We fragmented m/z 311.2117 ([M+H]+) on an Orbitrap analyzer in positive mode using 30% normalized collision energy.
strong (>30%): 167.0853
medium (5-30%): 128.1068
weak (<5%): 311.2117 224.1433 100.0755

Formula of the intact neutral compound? C20H26N2O
Can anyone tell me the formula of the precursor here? C20H27N2O+
Signature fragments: 100.0755 = methylene-morpholinium
From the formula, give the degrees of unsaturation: 9
Predicted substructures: secondary amine; tertiary amine; benzene ring; morpholine
Write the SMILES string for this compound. c1ccc(-c2ccc(CNCCCN3CCOCC3)cc2)cc1
